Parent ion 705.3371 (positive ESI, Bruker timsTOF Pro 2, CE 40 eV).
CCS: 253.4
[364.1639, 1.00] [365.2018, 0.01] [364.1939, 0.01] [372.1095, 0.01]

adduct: [2M+Na]+
formula: C19H23N3O3
